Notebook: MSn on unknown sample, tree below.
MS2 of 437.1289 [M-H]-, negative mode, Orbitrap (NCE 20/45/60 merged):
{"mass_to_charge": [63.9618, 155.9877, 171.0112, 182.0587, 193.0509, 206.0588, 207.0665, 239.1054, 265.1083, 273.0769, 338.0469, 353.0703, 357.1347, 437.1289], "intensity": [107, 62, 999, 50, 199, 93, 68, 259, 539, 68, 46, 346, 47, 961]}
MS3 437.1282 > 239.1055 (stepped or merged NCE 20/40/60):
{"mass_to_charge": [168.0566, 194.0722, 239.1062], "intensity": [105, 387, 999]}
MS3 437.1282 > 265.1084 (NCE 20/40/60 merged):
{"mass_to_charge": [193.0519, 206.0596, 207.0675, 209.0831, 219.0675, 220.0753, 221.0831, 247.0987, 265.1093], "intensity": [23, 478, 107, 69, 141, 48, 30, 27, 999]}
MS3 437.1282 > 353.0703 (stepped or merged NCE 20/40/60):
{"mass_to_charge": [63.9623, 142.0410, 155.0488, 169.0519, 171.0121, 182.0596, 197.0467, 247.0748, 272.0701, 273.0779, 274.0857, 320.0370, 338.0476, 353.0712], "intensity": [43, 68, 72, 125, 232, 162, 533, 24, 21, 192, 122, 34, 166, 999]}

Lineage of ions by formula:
C22H21N4O4S- -(C7H8O3S)-> C15H13N4O-
C22H21N4O4S- -(C5H8O)-> C17H13N4O3S-
Formula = C22H22N4O4S
Smiles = COc1ccc(S(=O)(=O)c2c(N)n(CC3CCCO3)c3nc4ccccc4nc23)cc1
